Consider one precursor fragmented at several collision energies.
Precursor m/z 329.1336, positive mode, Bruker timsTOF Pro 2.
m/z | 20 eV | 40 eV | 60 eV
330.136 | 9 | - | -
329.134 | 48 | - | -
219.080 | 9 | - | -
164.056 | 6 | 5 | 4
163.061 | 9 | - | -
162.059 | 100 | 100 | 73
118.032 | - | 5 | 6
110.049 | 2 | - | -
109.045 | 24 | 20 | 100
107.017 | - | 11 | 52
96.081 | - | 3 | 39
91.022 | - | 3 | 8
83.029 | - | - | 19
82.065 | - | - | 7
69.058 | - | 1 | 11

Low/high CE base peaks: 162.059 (C6H12NO2S+) / 109.045 (C7H6F+).
ADDUCT: [M+H]+
FRAGMENTS: 162.059 C6H12NO2S+, 109.045 C7H6F+, 107.017 C3H7O2S+, 96.081 C6H10N+, 69.058 C4H7N+
FORMULA: C15H21FN2O3S
SMILES: CN(Cc1ccc(F)cc1)C(=O)CN1CCCS(=O)(=O)CC1
